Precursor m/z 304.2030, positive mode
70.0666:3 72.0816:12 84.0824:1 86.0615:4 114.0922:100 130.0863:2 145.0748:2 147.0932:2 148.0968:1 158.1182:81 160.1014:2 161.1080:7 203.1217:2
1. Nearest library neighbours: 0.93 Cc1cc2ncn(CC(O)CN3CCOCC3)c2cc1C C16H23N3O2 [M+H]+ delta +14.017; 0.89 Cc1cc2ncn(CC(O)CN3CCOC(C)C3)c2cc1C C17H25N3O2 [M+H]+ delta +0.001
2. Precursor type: [M+H]+
3. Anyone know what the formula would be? C17H25N3O2
4. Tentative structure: Cc1cc2ncn(CC(O)CN3CCCOCC3)c2cc1C
5. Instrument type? Bruker timsTOF Pro 2
6. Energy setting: 40 eV
7. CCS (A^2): 178.0
